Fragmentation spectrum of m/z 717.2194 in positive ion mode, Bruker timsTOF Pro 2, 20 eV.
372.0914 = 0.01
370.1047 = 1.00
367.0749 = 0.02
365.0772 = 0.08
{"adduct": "[2M+Na]+", "formula": "C16H17F4NO3"}
